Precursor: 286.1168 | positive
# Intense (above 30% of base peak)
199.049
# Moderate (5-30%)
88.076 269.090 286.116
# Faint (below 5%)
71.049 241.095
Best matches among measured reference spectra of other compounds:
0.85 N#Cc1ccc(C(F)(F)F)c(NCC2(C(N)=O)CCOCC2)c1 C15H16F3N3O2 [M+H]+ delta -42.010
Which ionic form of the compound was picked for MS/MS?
[M+H]+
Deduce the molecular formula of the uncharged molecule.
C13H14F3N3O
Annotate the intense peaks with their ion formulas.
269.090 C13H12F3N2O+, 199.049 C9H6F3N2+, 88.076 C4H10NO+
Which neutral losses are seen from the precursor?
H3N (ammonia) to 269.090
Proposed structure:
FC(F)(F)c1cc(NCC(C)(C)C(N)=O)ccc1C#N
Chemical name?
3-{[4-cyano-3-(trifluoromethyl)phenyl]amino}-2,2-dimethylpropanamide
Instrument:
Bruker timsTOF Pro 2
Energy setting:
20 eV
CCS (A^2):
167.8
